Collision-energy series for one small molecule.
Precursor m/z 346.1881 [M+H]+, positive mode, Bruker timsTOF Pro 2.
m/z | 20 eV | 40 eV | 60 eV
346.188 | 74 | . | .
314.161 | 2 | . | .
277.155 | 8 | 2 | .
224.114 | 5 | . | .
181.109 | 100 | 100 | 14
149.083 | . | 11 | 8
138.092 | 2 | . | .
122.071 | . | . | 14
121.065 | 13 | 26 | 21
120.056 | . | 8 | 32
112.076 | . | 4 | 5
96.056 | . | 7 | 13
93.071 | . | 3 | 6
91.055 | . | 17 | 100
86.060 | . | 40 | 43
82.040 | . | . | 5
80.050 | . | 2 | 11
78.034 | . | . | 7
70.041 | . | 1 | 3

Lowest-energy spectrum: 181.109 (C8H13N4O+) on top. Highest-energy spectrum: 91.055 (C7H7+) on top.
{"fragments": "181.109 C8H13N4O+, 149.083 C7H9N4+, 122.071 C6H8N3+, 121.065 C8H9O+, 120.056 C6H6N3+, 96.056 C4H6N3+, 91.055 C7H7+, 86.060 C4H8NO+", "formula": "C17H23N5O3", "smiles": "COc1ccccc1CNC(=O)CN1CC(OC)CC1c1ncn[nH]1"}
